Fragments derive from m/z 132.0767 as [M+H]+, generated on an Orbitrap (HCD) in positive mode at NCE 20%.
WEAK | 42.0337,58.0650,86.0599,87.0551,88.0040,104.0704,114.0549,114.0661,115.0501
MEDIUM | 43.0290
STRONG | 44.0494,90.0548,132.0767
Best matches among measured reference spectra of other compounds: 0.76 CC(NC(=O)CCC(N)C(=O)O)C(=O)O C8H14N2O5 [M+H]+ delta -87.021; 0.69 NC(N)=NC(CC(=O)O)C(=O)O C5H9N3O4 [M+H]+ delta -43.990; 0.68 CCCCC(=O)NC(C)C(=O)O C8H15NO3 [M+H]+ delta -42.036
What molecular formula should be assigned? C4H9N3O2
Anyone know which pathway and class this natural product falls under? Amino acids and Peptides; Small peptides
Common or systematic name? creatine
Annotated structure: CN(CC(=O)O)C(=N)N
